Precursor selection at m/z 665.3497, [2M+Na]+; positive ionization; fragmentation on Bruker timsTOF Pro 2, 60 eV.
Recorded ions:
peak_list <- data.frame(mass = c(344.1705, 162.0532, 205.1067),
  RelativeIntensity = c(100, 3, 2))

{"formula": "C15H23N5O3", "rdbe": "7", "smiles": "COC1CC(c2nc(C)n[nH]2)N(C(=O)CN2CCCCC2=O)C1", "name": "1-{2-[(2S,4R)-4-methoxy-2-(3-methyl-1H-1,2,4-triazol-5-yl)pyrrolidin-1-yl]-2-oxoethyl}piperidin-2-one"}
